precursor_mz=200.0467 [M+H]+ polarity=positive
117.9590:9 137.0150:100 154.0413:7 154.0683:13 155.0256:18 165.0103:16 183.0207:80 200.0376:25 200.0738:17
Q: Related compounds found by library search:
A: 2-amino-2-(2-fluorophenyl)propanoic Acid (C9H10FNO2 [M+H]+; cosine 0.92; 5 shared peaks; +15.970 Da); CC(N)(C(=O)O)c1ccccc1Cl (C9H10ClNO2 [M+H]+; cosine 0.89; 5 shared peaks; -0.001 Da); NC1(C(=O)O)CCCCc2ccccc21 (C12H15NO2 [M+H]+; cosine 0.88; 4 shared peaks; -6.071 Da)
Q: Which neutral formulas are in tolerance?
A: C7H6FN3O3 (+0.5 ppm), C4H11Cl2N5 (+1.4 ppm), C9H10ClNO2 (-2.9 ppm); 5 CHNOPSFCl formulas within 5 ppm
Q: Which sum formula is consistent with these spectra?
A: C9H10ClNO2
Q: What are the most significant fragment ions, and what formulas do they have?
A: 183.0207 C9H8ClO2+; 155.0256 C8H8ClO+; 137.0150 C8H6Cl+
Q: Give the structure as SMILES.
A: CC(N)(C(=O)O)c1ccc(Cl)cc1
Q: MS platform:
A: Orbitrap ID-X
Q: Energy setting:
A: 20% (normalized)
